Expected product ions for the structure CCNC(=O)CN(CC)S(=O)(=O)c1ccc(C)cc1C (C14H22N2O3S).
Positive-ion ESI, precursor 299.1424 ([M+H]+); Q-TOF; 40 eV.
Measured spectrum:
# STRONG (>30%)
105.0708
# MEDIUM (5-30%)
77.0390,79.0548,103.0550
# WEAK (<5%)
169.0331
CCS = 166.8
